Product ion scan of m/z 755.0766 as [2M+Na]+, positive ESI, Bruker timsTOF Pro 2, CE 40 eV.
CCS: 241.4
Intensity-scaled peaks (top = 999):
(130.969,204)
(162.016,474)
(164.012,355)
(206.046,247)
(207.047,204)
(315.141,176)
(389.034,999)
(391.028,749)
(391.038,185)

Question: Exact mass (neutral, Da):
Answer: 366.0441
Question: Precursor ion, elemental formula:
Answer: C32H30Cl2N4NaO8S2+
Question: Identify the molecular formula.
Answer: C16H15ClN2O4S
Question: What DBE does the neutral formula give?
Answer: 10
Question: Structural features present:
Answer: amide; lactam; benzene ring; thiophene; aryl chloride
Question: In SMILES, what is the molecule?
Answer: CN(Cc1ccc(Cl)s1)C(=O)COc1cccc2c1NC(=O)CO2
